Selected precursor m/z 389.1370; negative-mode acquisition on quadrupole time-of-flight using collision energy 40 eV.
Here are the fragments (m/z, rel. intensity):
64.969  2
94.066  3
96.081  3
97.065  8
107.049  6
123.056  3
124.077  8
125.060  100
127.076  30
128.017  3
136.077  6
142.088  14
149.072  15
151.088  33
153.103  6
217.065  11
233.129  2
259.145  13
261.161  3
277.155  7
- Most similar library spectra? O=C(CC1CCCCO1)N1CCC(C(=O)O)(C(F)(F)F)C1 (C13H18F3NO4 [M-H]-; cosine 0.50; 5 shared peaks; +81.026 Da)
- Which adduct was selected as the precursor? [M+HCOO]-
- Neutral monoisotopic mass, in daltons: 344.1406
- Which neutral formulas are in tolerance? C15H24N2O5S (-5.2 ppm), C23H20O3 (-7.1 ppm), C12H29N2O3PS2 (+8.9 ppm), C17H26Cl2N2O (-9.9 ppm); 70 CHNOPSFCl formulas within 10 ppm
- Molecular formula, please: C15H24N2O5S
- Neutral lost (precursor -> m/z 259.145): CH6O5S
- Structure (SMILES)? CNC(=O)C1CCS(=O)(=O)C12CN(C(=O)C1(O)CC(C)(C)C1)C2
